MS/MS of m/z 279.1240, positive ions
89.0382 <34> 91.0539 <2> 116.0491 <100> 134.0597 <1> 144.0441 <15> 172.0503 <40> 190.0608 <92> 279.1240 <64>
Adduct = [M+H]+
Neutral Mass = 278.1168
Candidate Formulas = C16H14N4O (-0.1 ppm), C16H22S2 (+1.5 ppm), C10H19ClF4N2 (-2.0 ppm), C15H18O5 (+4.7 ppm); 11 CHNOPSFCl formulas within 5 ppm
Formula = C16H14N4O
Groups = amide, benzene ring, pyridine, pyrazole
Smiles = c1(C(=O)NCc2ccccc2)cc(-c2ccncc2)n[nH]1
Instrument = Orbitrap ID-X
Collision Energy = merged NCE 20/30/60
